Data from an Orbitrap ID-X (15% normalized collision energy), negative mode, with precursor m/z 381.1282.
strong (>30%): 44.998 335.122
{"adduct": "[M+HCOO]-", "candidate_formulas": "C20H20N2OS (+1.1 ppm), C10H24ClF2N4O2P (+1.9 ppm), C8H23F2N6O2PS (-2.7 ppm), C10H21N6O5P (-3.3 ppm); 33 CHNOPSFCl formulas within 5 ppm", "formula": "C20H20N2OS", "fragments": "335.122 C20H19N2OS-", "smiles": "CCC(C(=O)NCc1ccnc(-c2cccs2)c1)c1ccccc1"}
